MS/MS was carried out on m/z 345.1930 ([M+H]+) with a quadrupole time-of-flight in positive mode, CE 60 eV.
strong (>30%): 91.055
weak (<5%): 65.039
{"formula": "C18H24N4O3", "smiles": "Cc1nn(CC(=O)N2CCCN(Cc3ccccc3)CC2C)c(=O)o1"}
